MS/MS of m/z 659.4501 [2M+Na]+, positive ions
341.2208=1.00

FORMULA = C19H30N2O2
PRECURSOR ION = C38H60N4NaO4+
FRAGMENTS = 341.2208 C19H30N2NaO2+
INSTRUMENT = Bruker timsTOF Pro 2
COLLISION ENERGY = 20 eV
CCS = 262.9
